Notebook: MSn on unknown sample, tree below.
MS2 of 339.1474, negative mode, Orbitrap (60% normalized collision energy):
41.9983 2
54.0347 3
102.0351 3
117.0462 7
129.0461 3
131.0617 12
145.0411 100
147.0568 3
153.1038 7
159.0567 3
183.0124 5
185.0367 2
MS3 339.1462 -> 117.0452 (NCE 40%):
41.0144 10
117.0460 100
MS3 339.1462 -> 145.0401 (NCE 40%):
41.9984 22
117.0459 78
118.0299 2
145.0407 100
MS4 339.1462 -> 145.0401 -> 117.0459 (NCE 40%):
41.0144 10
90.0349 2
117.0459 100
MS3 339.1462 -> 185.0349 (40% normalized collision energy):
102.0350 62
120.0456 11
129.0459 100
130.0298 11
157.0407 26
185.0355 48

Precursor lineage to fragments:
C18H19N4O3- -(C11H14N2O3)-> C7H5N2-
C18H19N4O3- -(C10H14N2O2)-> C8H5N2O- -(CO)-> C7H5N2-
C18H19N4O3- -(C8H14N2O)-> C10H5N2O2-
{"adduct": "[M-H]-", "formula": "C18H20N4O3", "smiles": "O=C(NC1CC1)C1CCCN1C(=O)Cn1c(=O)cnc2ccccc21"}
